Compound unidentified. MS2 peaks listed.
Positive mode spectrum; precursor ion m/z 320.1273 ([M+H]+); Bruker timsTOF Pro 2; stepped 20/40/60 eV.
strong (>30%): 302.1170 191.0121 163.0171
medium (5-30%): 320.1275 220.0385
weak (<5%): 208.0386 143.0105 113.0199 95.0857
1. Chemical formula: C15H17F4NO2
2. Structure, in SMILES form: CC(O)C1CCN(C(=O)c2cccc(C(F)(F)F)c2F)CC1
3. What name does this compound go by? 1-{1-[2-fluoro-3-(trifluoromethyl)benzoyl]piperidin-4-yl}ethan-1-ol
